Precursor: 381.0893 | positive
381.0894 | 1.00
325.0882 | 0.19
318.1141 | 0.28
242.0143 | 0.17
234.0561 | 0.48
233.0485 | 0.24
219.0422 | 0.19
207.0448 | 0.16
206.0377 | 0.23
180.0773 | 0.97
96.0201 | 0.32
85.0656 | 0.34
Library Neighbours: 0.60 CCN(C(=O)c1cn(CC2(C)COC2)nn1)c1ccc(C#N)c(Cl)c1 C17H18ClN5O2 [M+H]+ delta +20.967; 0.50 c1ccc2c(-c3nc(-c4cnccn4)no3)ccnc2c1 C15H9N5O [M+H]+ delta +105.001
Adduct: [M+H]+
Formula: C17H18Cl2N4O2
Fragments: 180.0773 C8H10N3O2+; 96.0201 C3H2N3O+; 85.0656 C5H9O+
Rdbe: 10
Groups: amide, benzene ring, aryl chloride
Smiles: O=C(c1cn(C2CCOCC2)nn1)N1CCCc2c(Cl)cc(Cl)cc21
Instrument: Bruker timsTOF Pro 2
Collision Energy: stepped 20/40/60 eV
